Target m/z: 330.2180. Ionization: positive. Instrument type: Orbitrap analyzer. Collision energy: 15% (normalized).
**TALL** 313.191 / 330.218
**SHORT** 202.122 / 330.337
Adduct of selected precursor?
[M+H]+
Provide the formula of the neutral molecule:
C19H27N3O2
Equivalents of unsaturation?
8
Anyone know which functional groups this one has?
amide; urea; benzene ring; piperidine
Structure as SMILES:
C(=O)(C1CCCN(C(N)=O)C1)N1CCCC(c2ccccc2)CC1
